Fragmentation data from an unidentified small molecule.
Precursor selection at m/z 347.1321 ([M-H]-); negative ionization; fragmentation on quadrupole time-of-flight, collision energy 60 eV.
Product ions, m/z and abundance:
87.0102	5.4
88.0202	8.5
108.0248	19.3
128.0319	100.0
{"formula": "C17H18F2N4O2", "smiles": "CCNC(=O)c1ccc(N(C)CC(=O)Nc2cc(F)cc(F)c2)nc1"}
